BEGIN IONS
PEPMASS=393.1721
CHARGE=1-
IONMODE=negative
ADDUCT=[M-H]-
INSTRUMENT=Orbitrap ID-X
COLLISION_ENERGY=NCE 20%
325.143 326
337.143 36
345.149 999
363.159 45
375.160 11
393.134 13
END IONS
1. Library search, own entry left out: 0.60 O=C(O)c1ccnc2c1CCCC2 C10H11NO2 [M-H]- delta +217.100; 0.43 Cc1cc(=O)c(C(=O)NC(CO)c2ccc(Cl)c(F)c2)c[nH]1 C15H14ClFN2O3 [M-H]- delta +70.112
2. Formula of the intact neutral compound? C21H27FO6
3. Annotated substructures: ketone; alcohol; steroid-type tetracycle
4. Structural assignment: CC12C=CC(=O)C=C1CCC1C3CC(O)C(O)(C(=O)CO)C3(C)CC(O)C12F
5. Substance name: triamcinolone
